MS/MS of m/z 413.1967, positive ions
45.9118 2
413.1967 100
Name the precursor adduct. [M+H]+. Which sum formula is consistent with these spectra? C25H24N4O2. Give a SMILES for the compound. CC(C)Cn1c(=O)c(-c2ccc(C(=O)NCc3ccncc3)cc2)nc2ccccc21. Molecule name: 4-[4-(2-METHYLPROPYL)-3-OXO-3,4-DIHYDROQUINOXALIN-2-YL]-N-[(PYRIDIN-4-YL)METHYL]BENZAMIDE. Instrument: Orbitrap ID-X. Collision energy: NCE 20.
